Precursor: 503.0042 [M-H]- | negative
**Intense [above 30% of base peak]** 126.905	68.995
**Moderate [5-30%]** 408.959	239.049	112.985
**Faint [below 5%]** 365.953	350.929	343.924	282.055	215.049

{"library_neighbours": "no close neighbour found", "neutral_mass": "504.0106", "formula": "C17H15F2IN4O4", "fragments": "126.905 I-", "diagnostic_ions": "126.905 = iodide", "groups": "alcohol; aniline nitrogen; benzene ring; pyridine; pyrimidine; aryl fluoride", "smiles": "Cn1c(=O)c(F)c(Nc2ccc(I)cc2F)c2c(=O)n(CC(O)CO)cnc21", "instrument": "Orbitrap ID-X", "collision_energy": "NCE 60"}
